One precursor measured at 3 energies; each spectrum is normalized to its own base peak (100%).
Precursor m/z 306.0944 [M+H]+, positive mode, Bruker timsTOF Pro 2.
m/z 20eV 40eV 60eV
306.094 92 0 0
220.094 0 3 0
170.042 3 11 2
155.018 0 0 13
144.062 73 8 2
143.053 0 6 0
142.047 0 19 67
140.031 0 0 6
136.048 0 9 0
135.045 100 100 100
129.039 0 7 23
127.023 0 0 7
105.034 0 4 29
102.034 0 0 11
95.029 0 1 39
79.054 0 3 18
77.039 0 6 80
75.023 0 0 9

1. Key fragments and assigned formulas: 170.042 C8H6F2NO+; 155.018 C7H3F2NO+; 144.062 C7H8F2N+; 142.047 C7H6F2N+; 129.039 C6H5F2N+; 105.034 C7H5O+; 102.034 C7H4N+; 95.029 C6H4F+
2. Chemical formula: C16H13F2NO3
3. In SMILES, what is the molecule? CN(C(=O)Cc1ccc2c(c1)OCO2)c1c(F)cccc1F
